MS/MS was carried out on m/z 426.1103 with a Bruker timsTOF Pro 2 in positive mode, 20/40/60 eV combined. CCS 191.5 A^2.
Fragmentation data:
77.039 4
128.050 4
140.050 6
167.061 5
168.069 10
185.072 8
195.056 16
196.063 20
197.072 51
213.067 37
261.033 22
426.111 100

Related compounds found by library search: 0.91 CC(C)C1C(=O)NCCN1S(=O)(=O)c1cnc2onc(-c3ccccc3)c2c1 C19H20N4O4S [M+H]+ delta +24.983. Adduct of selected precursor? [M+H]+. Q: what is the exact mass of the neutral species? 425.1021. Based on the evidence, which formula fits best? C19H18F3N3O3S. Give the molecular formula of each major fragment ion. 261.033 C12H9N2O3S+; 196.063 C12H8N2O+; 167.061 C11H7N2+; 77.039 C6H5+. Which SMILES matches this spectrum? CC1(C)C(C(F)(F)F)CCN1S(=O)(=O)c1cnc2onc(-c3ccccc3)c2c1. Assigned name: 2,2-dimethyl-1-({3-phenyl-[1,2]oxazolo[5,4-b]pyridin-5-yl}sulfonyl)-3-(trifluoromethyl)pyrrolidine.
